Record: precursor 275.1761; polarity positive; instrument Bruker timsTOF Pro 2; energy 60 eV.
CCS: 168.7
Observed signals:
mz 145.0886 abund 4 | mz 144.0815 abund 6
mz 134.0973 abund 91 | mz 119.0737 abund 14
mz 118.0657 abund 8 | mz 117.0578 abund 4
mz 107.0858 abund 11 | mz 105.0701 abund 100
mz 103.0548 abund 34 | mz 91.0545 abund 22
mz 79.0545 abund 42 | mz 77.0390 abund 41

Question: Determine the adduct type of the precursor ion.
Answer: [M+H]+
Question: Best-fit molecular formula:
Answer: C16H22N2O2
Question: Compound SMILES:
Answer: Cc1cccc(N2CC(C(=O)NC(C)C)CC2=O)c1C
